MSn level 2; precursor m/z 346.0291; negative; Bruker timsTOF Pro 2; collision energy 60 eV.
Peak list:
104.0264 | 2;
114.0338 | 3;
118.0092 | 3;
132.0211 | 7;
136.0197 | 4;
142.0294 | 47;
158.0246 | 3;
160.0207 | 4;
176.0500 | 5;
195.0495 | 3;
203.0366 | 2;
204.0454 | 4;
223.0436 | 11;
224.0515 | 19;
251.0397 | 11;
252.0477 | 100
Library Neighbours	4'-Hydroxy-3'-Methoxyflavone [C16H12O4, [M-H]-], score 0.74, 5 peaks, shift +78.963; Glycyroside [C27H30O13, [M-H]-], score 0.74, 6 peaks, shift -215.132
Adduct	[M-H]-
Neutral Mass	347.0361
Candidate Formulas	C9H13Cl2F2N5O3 (+0.1 ppm), C17H11ClFNO4 (+0.9 ppm), C11H6FN9O2S (+4.2 ppm), C12H11ClF5NO3 (+4.7 ppm), C10H13F3NO7P (-5.2 ppm); 112 CHNOPSFCl formulas within 10 ppm
Formula	C17H11ClFNO4
Fragments	252.0477 C15H7FNO2-; 251.0397 C15H6FNO2-; 224.0515 C14H7FNO-; 142.0294 C9H4NO-
Smiles	O=C(O)COc1cccc(C=C(Cl)c2nc3cc(F)ccc3o2)c1
Name	2-{3-[2-chloro-2-(5-fluoro-1,3-benzoxazol-2-yl)ethenyl]phenoxy}acetic acid
